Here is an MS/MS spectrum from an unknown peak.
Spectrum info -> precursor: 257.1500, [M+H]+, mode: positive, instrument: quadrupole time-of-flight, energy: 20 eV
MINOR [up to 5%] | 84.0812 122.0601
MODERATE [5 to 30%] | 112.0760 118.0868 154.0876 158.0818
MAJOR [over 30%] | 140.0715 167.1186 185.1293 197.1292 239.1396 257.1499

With [M+H]+ as the ion type, we get M = 257.1500 - 1.0073 = 256.1427.
Even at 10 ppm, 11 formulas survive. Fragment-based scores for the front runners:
C12H20N2O4 +1.6 ppm, 100%
C10H22F2N2OS +2.5 ppm, 20%
C7H21ClN6O2 +5.0 ppm, 34%
m/z 167.1186 unexplained by C7H21ClN6O2; explained by C12H20N2O4 as C9H15N2O+.
Chosen: C12H20N2O4. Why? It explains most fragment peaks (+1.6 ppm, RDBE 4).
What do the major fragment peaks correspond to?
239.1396 C12H19N2O3+, loss of water (H2O)
197.1292 C10H17N2O2+, loss of acetic acid (C2H4O2)
185.1293 C9H17N2O2+, loss of C3H4O2
167.1186 C9H15N2O+, loss of C3H6O3
140.0715 C7H10NO2+, loss of C5H11NO2
This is 3-[N-ethyl-1-(1-methyl-2-oxopiperidin-4-yl)formamido]propanoic acid (C12H20N2O4): N1(C)CCC(C(=O)N(CC)CCC(=O)O)CC1=O
